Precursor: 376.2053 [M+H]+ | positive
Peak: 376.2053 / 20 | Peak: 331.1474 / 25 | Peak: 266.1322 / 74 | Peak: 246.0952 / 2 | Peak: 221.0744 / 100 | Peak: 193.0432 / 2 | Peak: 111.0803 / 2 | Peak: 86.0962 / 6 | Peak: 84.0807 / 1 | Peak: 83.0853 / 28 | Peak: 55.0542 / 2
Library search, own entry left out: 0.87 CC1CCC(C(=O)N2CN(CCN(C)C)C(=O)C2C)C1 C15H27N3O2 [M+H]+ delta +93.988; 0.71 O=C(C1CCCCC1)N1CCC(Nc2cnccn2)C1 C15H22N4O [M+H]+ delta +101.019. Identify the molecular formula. C20H29N3O2S. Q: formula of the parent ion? C20H30N3O2S+. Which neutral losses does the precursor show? C2H7N (dimethylamine or ethylamine) to 331.1474. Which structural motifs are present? amide; methoxy; tertiary amine; benzene ring; thiazole. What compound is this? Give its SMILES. COc1ccc2sc(N(CCCN(C)C)C(=O)C3CCCCC3)nc2c1. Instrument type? Orbitrap ID-X. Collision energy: NCE 30%.
